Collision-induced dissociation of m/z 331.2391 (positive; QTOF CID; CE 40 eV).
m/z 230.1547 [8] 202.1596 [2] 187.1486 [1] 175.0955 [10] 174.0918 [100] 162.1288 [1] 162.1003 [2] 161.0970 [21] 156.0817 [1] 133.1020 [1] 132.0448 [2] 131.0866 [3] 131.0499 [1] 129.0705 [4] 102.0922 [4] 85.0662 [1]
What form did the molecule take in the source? [M+H]+. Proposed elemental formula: C20H30N2O2. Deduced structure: CC(C)(C)c1ccc(C2CCCN2C(=O)NCC2CCOC2)cc1.
